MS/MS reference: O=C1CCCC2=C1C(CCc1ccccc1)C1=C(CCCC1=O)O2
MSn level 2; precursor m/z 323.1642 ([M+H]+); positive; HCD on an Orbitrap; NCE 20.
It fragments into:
strong (>30%): 219.1016 [C13H15O3+] 323.1643 [C21H23O3+]
medium (5-30%): 217.0860 [C13H13O3+] 245.1174 [C15H17O3+]
